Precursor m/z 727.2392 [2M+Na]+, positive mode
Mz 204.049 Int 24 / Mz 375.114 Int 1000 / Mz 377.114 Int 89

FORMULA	C20H20N2O2S
INSTRUMENT	Bruker timsTOF Pro 2
COLLISION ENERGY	60 eV
CCS	271.1
